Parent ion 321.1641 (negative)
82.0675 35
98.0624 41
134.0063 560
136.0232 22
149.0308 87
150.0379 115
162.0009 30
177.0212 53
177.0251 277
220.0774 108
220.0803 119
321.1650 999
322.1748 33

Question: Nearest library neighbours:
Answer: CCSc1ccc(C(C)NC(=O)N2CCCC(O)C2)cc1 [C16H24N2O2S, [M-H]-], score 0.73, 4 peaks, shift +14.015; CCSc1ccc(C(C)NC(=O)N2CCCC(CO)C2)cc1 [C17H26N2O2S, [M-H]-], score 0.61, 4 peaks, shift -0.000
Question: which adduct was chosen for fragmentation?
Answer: [M-H]-
Question: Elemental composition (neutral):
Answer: C17H26N2O2S
Question: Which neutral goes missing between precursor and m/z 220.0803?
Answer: C5H11NO
Question: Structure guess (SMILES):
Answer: CC(C)Sc1ccc(C(C)NC(=O)N2CCCC(O)C2)cc1
Question: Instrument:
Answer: Bruker timsTOF Pro 2
Question: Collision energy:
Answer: stepped 20/40/60 eV
Question: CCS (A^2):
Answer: 184.1
